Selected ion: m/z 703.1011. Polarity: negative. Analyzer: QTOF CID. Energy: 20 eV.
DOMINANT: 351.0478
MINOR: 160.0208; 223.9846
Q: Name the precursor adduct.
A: [2M-H]-
Q: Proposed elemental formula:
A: C15H16N2O4S2
Q: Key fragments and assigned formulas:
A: 351.0478 C15H15N2O4S2-
Q: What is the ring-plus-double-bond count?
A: 9
Q: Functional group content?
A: carboxylic acid, sulfonamide, benzene ring, piperidine, thiazole
Q: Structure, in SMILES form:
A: c1(-c2nc(S(=O)(=O)N3CCCCC3C(=O)O)cs2)ccccc1
